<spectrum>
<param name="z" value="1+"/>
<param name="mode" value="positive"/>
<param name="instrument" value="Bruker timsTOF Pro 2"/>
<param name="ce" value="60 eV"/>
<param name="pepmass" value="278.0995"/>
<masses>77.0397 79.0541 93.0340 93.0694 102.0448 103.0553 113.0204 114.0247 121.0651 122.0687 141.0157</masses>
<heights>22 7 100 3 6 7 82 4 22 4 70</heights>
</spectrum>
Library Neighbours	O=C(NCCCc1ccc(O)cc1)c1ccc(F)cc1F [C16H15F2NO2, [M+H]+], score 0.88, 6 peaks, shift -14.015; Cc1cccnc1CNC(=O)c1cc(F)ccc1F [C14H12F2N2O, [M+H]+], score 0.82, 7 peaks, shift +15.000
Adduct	[M+H-CH3OH]+
Candidate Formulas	C11H15N7O4 (-0.4 ppm), C8H19ClF3N5O2 (+1.6 ppm), C16H17F2NO3 (+2.6 ppm), C16H20FNO2S (-4.7 ppm), C14H17ClFN5 (+9.0 ppm); 33 CHNOPSFCl formulas within 10 ppm
Formula	C16H17F2NO3
Precursor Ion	C15H14F2NO2+
Smiles	COC(=O)C1C2CCC(C2)C1NC(=O)c1c(F)cccc1F
